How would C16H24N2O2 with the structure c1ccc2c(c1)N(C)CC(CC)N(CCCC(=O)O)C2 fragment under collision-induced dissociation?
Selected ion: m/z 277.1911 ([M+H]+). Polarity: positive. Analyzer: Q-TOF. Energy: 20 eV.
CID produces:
mz = 277.1918, height = 100; mz = 176.1441, height = 40; mz = 156.1023, height = 32; mz = 134.0968, height = 30; mz = 174.1277, height = 21; mz = 162.1280, height = 13; mz = 138.0920, height = 9; mz = 158.1173, height = 9; mz = 144.1029, height = 4; mz = 110.0971, height = 3; mz = 159.1041, height = 2; mz = 70.0658, height = 2
Collision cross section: 162.0
